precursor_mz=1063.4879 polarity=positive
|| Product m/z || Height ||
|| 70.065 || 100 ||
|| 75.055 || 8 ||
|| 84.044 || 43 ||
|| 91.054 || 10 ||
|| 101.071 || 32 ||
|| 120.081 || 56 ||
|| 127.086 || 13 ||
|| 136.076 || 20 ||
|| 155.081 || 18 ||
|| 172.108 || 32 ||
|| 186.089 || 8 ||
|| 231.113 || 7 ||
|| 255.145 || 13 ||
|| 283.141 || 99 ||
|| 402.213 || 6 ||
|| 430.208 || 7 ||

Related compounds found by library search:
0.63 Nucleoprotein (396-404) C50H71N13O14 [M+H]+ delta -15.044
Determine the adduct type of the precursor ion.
[M+H]+
Best-fit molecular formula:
C54H66N10O13
Precursor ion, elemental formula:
C54H67N10O13+
Annotation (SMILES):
CC(NC(=O)C(Cc1ccccc1)NC(=O)C(CCC(N)=O)NC(=O)CNC(=O)C1CCCN1C(=O)C(Cc1ccccc1)NC(=O)C(N)Cc1ccc(O)cc1)C(=O)NC(Cc1ccccc1)C(=O)NC(CO)C(=O)O
State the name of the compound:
chemerin C-terminal peptide
MS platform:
Orbitrap ID-X, MSn scans merged into one pseudo-MS2
Energy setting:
merged NCE 20/30/40/60
